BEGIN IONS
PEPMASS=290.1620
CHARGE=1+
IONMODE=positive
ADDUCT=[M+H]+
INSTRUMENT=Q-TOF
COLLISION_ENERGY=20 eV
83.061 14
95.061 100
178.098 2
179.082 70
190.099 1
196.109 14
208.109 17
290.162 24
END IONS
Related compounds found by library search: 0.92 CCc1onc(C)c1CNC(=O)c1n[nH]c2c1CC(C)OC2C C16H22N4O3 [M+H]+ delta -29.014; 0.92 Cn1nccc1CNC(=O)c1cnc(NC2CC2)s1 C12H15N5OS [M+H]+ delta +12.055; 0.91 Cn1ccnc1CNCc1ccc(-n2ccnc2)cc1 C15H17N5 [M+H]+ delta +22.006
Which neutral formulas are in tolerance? C12H24N3O3P (-2.8 ppm), C14H19N5O2 (+2.9 ppm), C9H19F4N5O (+7.4 ppm), C13H23NO6 (+7.6 ppm), C9H17F2N9 (-9.6 ppm); 13 CHNOPSFCl formulas within 10 ppm
What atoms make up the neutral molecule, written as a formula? C14H19N5O2
m/z 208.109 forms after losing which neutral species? C4H6N2
What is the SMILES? Cc1n[nH]cc1CNC(=O)c1n[nH]c2c1CC(C)OC2C
